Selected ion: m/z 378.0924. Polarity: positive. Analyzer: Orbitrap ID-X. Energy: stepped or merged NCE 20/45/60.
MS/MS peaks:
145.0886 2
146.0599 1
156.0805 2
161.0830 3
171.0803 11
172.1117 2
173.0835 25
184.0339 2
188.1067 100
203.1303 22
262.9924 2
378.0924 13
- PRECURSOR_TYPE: [M+H]+
- Determine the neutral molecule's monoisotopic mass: 377.0852
- formula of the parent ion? C19H21ClNO3S+
- What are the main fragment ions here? 203.1303 C13H17NO+, 188.1067 C12H14NO+, 171.0803 C12H11O+
- Annotation, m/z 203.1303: C13H17NO+
- Single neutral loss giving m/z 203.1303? C6H4ClO2S
- Which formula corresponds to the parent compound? C19H20ClNO3S
- Double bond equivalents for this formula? 10
- Groups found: methoxy; aniline nitrogen; sulfonamide; benzene ring; aryl chloride
- Output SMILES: COc1cccc2c1N(S(=O)(=O)c1ccc(Cl)cc1)C(C)(C)C=C2C
